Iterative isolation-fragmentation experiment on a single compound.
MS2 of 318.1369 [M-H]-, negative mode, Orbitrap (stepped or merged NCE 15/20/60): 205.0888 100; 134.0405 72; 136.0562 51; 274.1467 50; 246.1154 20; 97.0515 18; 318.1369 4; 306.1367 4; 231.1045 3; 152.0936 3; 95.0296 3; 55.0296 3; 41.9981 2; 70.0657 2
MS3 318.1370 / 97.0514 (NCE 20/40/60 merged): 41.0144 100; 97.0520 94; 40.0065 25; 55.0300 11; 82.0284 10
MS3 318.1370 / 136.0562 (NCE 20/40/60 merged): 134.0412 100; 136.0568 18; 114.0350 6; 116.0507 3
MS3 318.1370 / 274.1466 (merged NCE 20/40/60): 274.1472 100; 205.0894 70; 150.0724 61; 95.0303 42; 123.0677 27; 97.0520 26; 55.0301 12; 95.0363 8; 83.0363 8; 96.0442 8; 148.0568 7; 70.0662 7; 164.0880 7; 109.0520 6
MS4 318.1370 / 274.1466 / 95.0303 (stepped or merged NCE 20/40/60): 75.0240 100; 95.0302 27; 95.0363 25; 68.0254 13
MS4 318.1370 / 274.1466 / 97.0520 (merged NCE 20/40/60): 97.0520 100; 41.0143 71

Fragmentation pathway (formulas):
C15H17FN5O2-, minus C12H12FNO2 gives C3H5N4-
C15H17FN5O2-, minus C7H10N4O2 gives C8H7FN-
C15H17FN5O2-, minus CO2 gives C14H17FN5-, minus C8H13N5 gives C6H4F-
C15H17FN5O2-, minus CO2 gives C14H17FN5-, minus C11H12FN gives C3H5N4-
{"formula": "C15H18FN5O2", "smiles": "Cn1cnnc1N1CCN(C(C(=O)O)c2ccc(F)cc2)CC1", "name": "2-(4-fluorophenyl)-2-[4-(4-methyl-4H-1,2,4-triazol-3-yl)piperazin-1-yl]acetic acid"}
